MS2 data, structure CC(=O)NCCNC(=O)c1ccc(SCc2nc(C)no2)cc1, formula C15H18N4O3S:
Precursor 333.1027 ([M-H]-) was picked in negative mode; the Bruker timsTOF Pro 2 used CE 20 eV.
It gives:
{333.1028 -- 0.88, 291.0930 -- 0.47, 277.0650 -- 0.06, 249.0708 -- 1.00, 237.0711 -- 0.37, 236.0632 -- 0.44, 207.0596 -- 0.11, 178.0335 -- 0.06, 165.0250 -- 0.21, 164.0180 -- 0.29, 127.0520 -- 0.04, 122.0202 -- 0.05}
CCS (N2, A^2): 186.2
